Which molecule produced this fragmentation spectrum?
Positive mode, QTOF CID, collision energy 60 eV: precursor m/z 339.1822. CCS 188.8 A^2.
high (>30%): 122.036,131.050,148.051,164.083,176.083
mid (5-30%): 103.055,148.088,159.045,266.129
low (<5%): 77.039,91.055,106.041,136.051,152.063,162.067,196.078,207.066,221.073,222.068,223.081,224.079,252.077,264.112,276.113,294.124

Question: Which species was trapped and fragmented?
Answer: [M+H]+
Question: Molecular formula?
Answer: C19H22N4O2
Question: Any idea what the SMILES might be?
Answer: c1c(NC(=O)c2oc3ccccc3c2CN(C)C)nn2c1CCCC2
